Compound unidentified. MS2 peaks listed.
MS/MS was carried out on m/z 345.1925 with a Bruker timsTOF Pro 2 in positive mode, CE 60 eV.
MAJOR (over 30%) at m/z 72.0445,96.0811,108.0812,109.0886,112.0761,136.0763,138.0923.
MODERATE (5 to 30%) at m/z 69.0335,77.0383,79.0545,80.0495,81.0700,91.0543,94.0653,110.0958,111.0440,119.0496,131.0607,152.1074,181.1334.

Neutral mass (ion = [M+H]+): 345.1925 - 1.0073 = 344.1852 Da.
43 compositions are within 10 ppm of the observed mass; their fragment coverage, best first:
C11H24N10OS -0.9 ppm, 100%
C18H24N4O3 +1.1 ppm, 100%
C12H25N8O2P +4.1 ppm, 100%
C11H21FN10O2 +5.6 ppm, 100%
C14H20N10O +8.9 ppm, 100%
Tie-break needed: C18H24N4O3 = C14H20N10O on fragment coverage. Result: C18H24N4O3 (+1.1 ppm, RDBE 9).
Assign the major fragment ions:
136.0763 C8H10NO+, loss of C10H15N3O2
112.0761 C6H10NO+, loss of C12H15N3O2
108.0812 C7H10N+, loss of C11H15N3O3
96.0811 C6H10N+, loss of C12H15N3O3
72.0445 C3H6NO+, loss of C15H19N3O2
Note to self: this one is CN(C)C(=O)CC1(O)CCCN(Cc2nc(-c3ccccc3)no2)C1, C18H24N4O3.
